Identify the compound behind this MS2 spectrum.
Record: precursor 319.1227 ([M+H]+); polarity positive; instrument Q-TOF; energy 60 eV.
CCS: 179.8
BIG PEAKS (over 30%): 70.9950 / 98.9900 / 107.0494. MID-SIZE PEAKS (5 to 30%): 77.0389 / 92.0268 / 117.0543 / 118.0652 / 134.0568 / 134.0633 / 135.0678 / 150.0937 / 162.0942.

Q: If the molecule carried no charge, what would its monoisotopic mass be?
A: 318.1150
Q: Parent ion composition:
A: C15H19N4O2S+
Q: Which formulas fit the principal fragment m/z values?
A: 118.0652 C8H8N+; 107.0494 C7H7O+; 77.0389 C6H5+
Q: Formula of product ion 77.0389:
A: C6H5+
Q: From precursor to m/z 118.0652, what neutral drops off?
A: C7H11N3O2S
Q: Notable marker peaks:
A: 77.0389 = phenyl
Q: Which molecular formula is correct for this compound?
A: C15H18N4O2S
Q: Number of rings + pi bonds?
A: 9
Q: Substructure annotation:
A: amide; methoxy; aniline nitrogen; benzene ring; piperazine
Q: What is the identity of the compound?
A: 1-(3-methoxyphenyl)-4-(4-methyl-1,2,3-thiadiazole-5-carbonyl)piperazine
Q: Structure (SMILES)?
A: c1(C)nnsc1C(=O)N1CCN(c2cccc(OC)c2)CC1
